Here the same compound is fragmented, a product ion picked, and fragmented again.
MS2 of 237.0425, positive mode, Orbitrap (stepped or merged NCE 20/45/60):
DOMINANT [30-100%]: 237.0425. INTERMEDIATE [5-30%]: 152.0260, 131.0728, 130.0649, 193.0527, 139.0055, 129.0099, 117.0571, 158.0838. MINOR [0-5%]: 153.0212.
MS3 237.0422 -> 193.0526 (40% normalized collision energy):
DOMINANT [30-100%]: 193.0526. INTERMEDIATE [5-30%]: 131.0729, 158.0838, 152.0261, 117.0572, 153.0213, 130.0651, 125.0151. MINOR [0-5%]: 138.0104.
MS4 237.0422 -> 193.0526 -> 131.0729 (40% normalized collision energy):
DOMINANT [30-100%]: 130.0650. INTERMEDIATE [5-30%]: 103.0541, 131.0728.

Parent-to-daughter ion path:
C11H10ClN2O2+ -(CO2)-> C10H10ClN2+
1. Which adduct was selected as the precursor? [M+H]+
2. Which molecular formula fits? C11H9ClN2O2
3. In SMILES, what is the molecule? c1cc(Cl)ccc1-n1ncc(C(=O)O)c1C
4. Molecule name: 1-(4-chlorophenyl)-5-methyl-1H-pyrazole-4-carboxylic acid
